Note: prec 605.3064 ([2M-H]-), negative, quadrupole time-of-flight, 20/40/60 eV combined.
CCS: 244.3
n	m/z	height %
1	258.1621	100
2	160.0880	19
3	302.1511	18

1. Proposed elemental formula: C16H21N3O3
2. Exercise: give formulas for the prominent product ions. 302.1511 C16H20N3O3-; 258.1621 C15H20N3O-; 160.0880 C9H10N3-
3. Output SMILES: Cc1ccc2[nH]c(CNC(=O)C(C(=O)O)C(C)(C)C)nc2c1
